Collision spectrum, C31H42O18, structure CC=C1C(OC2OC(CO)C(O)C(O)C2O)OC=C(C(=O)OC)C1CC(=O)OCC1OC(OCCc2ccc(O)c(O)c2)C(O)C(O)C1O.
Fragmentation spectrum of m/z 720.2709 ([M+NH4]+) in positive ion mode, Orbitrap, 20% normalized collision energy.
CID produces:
strong (>30%): 165.0542 [C9H9O3+] 225.0755 [C11H13O5+] 369.1173 [C17H21O9+]
medium (5-30%): 151.0387 [C8H7O3+] 193.0494 [C10H9O4+] 207.0650 [C11H11O4+] 211.0594 [C10H11O5+] 263.0917 [C14H15O5+]
